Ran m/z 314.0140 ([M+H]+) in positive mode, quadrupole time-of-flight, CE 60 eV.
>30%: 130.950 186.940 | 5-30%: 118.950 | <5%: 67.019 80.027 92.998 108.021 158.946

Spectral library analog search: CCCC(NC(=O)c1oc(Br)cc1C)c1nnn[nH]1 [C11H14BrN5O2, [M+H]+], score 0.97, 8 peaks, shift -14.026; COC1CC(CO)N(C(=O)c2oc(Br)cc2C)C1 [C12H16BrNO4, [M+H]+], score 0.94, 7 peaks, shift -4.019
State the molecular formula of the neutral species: C11H12BrN3O3
PRECURSOR_FORMULA: C11H13BrN3O3+
Label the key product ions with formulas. 186.940 C6H4BrO2+, 130.950 C4H4Br+, 118.950 C3H4Br+
Seeing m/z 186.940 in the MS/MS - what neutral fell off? C5H9N3O
Which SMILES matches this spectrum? c1(C(=O)N(C)Cc2noc(C)n2)oc(Br)cc1C
